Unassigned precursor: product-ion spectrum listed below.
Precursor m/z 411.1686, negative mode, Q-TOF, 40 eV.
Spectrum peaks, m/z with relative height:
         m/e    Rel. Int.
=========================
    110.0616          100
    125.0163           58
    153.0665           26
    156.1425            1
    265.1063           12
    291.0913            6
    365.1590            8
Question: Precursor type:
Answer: [M+HCOO]-
Question: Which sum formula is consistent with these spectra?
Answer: C19H27ClN2O3
Question: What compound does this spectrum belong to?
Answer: tert-butyl 3-{[2-(4-chlorophenyl)ethyl]carbamoyl}piperidine-1-carboxylate
Question: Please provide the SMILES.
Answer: CC(C)(C)OC(=O)N1CCCC(C(=O)NCCc2ccc(Cl)cc2)C1
